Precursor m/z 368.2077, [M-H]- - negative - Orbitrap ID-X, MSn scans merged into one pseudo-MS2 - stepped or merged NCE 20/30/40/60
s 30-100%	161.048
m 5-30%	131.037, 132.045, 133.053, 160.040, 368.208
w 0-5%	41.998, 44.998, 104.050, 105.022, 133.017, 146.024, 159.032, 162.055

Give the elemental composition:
C20H27N5O2
Superclass/class:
Organoheterocyclic compounds > Quinolines and derivatives > Quinolones and derivatives
Exam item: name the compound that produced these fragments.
cilostazol
Inferred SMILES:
C1Cc2cc(OCCCCc3nnnn3C3CCCCC3)ccc2NC1=O
